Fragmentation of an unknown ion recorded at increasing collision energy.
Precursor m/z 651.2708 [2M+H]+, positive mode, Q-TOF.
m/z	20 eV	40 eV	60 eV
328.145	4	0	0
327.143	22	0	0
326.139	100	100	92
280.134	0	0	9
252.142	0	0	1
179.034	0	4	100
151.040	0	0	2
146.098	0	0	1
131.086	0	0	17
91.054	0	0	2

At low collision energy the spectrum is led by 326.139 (C19H20NO4+); at high energy, 179.034 (C9H7O4+) takes over.
{"formula": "C19H19NO4", "smiles": "C1c2ccccc2CN(C(=O)c2cccc(OCC(=O)O)c2)C1C"}
